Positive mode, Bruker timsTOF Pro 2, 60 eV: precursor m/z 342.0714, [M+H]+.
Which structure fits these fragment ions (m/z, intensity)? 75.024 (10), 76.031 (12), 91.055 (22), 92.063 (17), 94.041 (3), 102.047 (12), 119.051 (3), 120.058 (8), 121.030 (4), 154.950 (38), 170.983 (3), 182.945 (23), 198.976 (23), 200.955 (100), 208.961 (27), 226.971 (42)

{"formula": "C15H20BrNO3", "name": "1-({[(8-bromo-2,3-dihydro-1,4-benzodioxin-6-yl)methyl]amino}methyl)cyclopentan-1-ol", "smiles": "OC1(CNCc2cc(Br)c3c(c2)OCCO3)CCCC1"}
